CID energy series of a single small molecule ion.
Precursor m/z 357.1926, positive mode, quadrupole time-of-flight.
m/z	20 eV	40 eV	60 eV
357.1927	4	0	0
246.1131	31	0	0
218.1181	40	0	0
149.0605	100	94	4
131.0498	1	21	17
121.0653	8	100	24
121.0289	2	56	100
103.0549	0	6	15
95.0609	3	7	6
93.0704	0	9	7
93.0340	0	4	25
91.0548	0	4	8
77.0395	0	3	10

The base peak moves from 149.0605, C9H9O2+, at the lowest energy to 121.0289, C7H5O2+, at the highest.
Question: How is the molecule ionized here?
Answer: [M+H]+
Question: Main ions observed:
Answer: 246.1131 C14H16NO3+; 218.1181 C13H16NO2+; 149.0605 C9H9O2+; 131.0498 C9H7O+; 121.0653 C8H9O+; 121.0289 C7H5O2+; 103.0549 C8H7+; 93.0340 C6H5O+
Question: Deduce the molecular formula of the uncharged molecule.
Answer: C19H24N4O3
Question: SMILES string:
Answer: CCOc1ccccc1C(=O)N1CCCC1C(=O)NCc1ccnn1C
Question: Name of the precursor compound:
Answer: 1-(2-ethoxybenzoyl)-N-[(1-methyl-1H-pyrazol-5-yl)methyl]pyrrolidine-2-carboxamide
